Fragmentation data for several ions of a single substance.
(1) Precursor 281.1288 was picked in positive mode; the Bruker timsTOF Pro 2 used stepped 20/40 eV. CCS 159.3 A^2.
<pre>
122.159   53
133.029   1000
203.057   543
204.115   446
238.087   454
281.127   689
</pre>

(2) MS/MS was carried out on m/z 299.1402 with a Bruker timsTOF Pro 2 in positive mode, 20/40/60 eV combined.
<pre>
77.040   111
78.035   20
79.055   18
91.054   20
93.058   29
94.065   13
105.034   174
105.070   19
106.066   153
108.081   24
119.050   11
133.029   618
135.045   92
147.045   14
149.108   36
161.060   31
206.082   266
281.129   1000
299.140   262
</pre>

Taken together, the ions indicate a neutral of 298.1321 from 281.1288 as [M+H-H2O]+, 298.1329 from 299.1402 as [M+H]+.
Formula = C17H18N2O3
Fragments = from the [M+H]+ precursor, 281.129 C17H17N2O2+, 206.082 C11H12NO3+, 133.029 C8H5O2+, 106.066 C7H8N+, 105.034 C7H5O+
Smiles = O=C(O)c1cccc2c1OCCN(CCc1cccnc1)C2
